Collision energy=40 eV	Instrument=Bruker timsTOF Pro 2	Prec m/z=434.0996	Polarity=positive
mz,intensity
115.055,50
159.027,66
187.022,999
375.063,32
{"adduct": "[M+H]+", "formula": "C23H19N3O2S2", "smiles": "CC(=O)NCc1ccc(-c2csc(NC(=O)c3sccc3-c3ccccc3)n2)cc1", "name": "N-{4-[4-(acetamidomethyl)phenyl]-1,3-thiazol-2-yl}-3-phenylthiophene-2-carboxamide"}
